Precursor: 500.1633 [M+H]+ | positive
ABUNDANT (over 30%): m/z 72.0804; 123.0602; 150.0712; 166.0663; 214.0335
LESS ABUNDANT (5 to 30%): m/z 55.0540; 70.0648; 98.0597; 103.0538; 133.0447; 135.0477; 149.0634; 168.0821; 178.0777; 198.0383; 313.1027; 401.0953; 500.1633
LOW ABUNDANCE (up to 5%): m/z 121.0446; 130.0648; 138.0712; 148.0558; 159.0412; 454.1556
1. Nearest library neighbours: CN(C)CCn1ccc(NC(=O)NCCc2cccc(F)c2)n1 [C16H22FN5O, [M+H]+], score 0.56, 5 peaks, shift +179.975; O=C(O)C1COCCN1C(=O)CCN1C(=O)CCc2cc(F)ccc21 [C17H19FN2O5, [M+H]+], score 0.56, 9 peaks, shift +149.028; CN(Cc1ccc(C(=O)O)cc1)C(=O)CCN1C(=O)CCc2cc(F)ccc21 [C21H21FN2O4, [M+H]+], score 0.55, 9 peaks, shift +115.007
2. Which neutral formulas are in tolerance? C15H27ClF5N7O2S (+0.9 ppm), C14H27F5N7O3PS (+1.3 ppm), C23H25F4N3O3S (+1.5 ppm), C21H25N9O2S2 (-2.5 ppm), C18H26N7O8P (-4.1 ppm); 195 CHNOPSFCl formulas within 5 ppm
3. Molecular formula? C23H25F4N3O3S
4. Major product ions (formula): 214.0335 C9H9FNO2S+; 150.0712 C9H9FN+; 72.0804 C4H10N+
5. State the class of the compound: Carboxylic acids and derivatives / Amino acids, peptides, and analogues
6. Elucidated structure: O=C(C(Cc1cccc(C(F)(F)F)c1)NS(=O)(=O)c1cc(F)c2c(c1)CCNC2)N1CCCC1
7. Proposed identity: PFI-2
8. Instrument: Orbitrap ID-X
9. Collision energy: stepped or merged NCE 20/30/60
